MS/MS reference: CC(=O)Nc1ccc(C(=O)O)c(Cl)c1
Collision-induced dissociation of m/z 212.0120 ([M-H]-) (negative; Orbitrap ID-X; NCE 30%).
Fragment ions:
126.0114  77
132.0453  34
168.0220  100
212.0117  19
